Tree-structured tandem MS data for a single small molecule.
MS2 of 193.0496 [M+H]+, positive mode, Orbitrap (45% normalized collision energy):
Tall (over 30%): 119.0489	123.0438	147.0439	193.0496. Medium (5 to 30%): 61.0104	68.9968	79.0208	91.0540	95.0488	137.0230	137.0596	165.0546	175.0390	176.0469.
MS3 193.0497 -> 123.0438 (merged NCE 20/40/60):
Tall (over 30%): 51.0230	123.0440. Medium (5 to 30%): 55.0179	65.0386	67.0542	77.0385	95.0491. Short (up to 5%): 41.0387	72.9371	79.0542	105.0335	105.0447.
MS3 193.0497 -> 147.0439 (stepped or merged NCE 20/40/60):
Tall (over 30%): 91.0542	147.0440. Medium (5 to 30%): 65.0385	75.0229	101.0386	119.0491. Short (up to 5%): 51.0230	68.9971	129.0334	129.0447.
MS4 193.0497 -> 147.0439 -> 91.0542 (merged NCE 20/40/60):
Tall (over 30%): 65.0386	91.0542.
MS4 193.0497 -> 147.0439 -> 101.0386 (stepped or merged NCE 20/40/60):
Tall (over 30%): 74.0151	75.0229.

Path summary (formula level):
C10H9O4+ -(CH2O2)-> C9H7O2+ -(C2O2)-> C7H7+
C10H9O4+ -(CH2O2)-> C9H7O2+ -(CH2O2)-> C8H5+
FORMULA: C10H8O4
CLASS: Naphthalenes / Naphthols and derivatives
NAME: 1,3,6,8-Tetrahydroxynaphthalene
SMILES: Oc1cc(O)c2c(O)cc(O)cc2c1
